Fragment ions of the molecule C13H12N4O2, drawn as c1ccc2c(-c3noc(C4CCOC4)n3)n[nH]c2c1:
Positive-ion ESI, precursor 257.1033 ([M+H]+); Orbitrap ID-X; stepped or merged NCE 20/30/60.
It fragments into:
peak_list = [(41.038, 15, "C3H5+"), (43.054, 13, "C3H7+"), (69.033, 6, "C4H5O+"), (71.049, 27, "C4H7O+"), (92.049, 5), (99.044, 20), (117.044, 3, "C7H5N2+"), (118.052, 3, "C7H6N2+"), (132.055, 6), (159.066, 100, "C8H7N4+"), (257.103, 12, "C13H13N4O2+")]
